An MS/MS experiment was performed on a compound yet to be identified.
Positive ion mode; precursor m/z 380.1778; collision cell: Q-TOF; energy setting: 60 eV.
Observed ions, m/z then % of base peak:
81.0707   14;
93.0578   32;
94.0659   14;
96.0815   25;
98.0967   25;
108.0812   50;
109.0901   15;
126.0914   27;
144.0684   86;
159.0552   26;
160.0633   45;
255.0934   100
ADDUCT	[M+H]+
FORMULA	C22H22FN3O2
SMILES	CC1CC(C(=O)Nc2ccc(Oc3ccc(F)cc3)c3ccncc23)CCN1
NAME	rac-(2R,4R)-N-[5-(4-fluorophenoxy)isoquinolin-8-yl]-2-methylpiperidine-4-carboxamide
